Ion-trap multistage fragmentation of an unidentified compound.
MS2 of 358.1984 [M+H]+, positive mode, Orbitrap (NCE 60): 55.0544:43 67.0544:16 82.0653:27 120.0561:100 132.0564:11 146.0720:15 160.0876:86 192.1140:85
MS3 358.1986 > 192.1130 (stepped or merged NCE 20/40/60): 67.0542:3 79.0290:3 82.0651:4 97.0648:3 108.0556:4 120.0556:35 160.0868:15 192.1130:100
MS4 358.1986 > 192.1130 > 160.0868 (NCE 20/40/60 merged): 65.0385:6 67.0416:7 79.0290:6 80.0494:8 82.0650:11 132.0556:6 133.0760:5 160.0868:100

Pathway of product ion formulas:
C17H24N7O2+ -(C7H10N4O)-> C10H14N3O+ -(CH4O)-> C9H10N3+
Question: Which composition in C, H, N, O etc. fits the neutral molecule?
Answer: C17H23N7O2
Question: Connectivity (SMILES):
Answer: COC1CC(CNC(=O)c2cn(CC3CC3)nn2)N(c2ccncn2)C1
